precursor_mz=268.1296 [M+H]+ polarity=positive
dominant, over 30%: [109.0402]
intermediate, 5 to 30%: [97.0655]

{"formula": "C12H17N3O4", "rdbe": "6", "smiles": "O1CCC(CNC(=O)c2cc(C)[nH]n2)(C(=O)O)CC1", "instrument": "Bruker timsTOF Pro 2", "collision_energy": "40 eV", "ccs": "159.3"}
